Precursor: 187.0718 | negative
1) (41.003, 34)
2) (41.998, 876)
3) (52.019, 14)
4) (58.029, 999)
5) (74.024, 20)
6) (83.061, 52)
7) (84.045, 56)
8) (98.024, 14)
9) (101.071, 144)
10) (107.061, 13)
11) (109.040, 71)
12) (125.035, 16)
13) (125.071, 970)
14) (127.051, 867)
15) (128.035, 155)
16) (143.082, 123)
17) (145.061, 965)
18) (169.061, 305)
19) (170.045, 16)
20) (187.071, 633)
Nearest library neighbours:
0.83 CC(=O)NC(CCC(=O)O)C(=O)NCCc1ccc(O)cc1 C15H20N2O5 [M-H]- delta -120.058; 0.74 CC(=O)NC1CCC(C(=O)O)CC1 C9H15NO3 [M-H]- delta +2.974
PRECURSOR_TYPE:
[M-H]-
What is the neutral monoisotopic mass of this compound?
188.0797
Formulas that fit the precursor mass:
C7H12N2O4 (-3.4 ppm), C8H13FN2S (+3.9 ppm)
Predicted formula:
C7H12N2O4
Name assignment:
N-Acetyl-L-glutamine
Annotation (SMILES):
CC(=O)NC(CCC(N)=O)C(=O)O
Documented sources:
Caenorhabditis elegans
MS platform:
Orbitrap ID-X
Which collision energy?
merged NCE 20/30/60
